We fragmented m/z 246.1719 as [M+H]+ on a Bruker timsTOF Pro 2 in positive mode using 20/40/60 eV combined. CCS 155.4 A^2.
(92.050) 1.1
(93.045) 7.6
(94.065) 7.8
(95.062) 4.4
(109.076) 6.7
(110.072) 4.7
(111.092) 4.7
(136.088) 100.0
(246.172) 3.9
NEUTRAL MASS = 245.1640
FORMULA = C13H19N5
FRAGMENTS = 136.088 C7H10N3+, 111.092 C6H11N2+, 110.072 C5H8N3+, 109.076 C6H9N2+, 95.062 C5H7N2+, 94.065 C6H8N+, 93.045 C5H5N2+
GROUPS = imidazole; pyrimidine
SMILES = Cc1cnc(NCCn2ccnc2C(C)C)nc1
